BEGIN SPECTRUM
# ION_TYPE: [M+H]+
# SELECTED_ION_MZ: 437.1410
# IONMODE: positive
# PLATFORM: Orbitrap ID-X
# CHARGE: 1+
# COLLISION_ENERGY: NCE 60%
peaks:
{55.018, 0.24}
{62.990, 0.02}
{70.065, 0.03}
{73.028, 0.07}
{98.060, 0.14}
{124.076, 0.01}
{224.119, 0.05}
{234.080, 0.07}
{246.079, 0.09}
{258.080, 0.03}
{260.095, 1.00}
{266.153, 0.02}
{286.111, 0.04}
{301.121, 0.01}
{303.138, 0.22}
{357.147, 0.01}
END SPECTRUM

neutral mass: 436.1336
formula: C20H25ClN4O3S
fragments: 303.138 C16H20ClN4+, 260.095 C14H15ClN3+, 55.018 C3H3O+
class: Diazinanes / Piperazines
smiles: Cc1cnc(-c2cc(N3CCN(C(=O)CCS(C)(=O)=O)CC3)ncc2Cl)c(C)c1
